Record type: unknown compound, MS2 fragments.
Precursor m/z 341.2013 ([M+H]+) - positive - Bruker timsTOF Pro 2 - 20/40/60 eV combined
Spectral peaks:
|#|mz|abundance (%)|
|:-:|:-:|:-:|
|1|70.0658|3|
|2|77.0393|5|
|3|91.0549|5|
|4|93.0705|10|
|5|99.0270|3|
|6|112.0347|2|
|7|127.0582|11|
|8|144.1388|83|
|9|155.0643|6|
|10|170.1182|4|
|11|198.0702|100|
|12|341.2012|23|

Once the [M+H]+ adduct is accounted for, M = 341.2013 - 1.0073 = 340.1940 Da.
Entry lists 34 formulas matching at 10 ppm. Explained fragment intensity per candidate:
C16H28N4O2S +2.1 ppm, 100%
C14H30FN2O4P +3.8 ppm, 84%
C16H25FN4O3 +8.7 ppm, 90%
The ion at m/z 155.0643 discriminates the candidates: C16H28N4O2S gives C7H11N2S+, while C16H25FN4O3 offers no subformula.
The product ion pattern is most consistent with C16H28N4O2S (mass error +2.1 ppm, RDBE 5).
Main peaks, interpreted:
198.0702 C8H12N3OS+, loss of C8H17NO
170.1182 C9H16NO2+, loss of C7H13N3S
155.0643 C7H11N2S+, loss of C9H18N2O2
144.1388 C8H18NO+, loss of C8H11N3OS
93.0705 C7H9+, loss of C9H20N4O2S
Annotated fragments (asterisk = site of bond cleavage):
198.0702 *C(=O)NCc1nnc(C(C)(C)C)s1
170.1182 *C(=O)N1CCC(OCC(C)C)C1
155.0643 *Cc1nnc(C(C)(C)C)s1
144.1388 *N1CCC(OCC(C)C)C1
The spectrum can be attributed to N-[(5-tert-butyl-1,3,4-thiadiazol-2-yl)methyl]-3-(2-methylpropoxy)pyrrolidine-1-carboxamide, C16H28N4O2S, CC(C)COC1CCN(C(=O)NCc2nnc(C(C)(C)C)s2)C1.
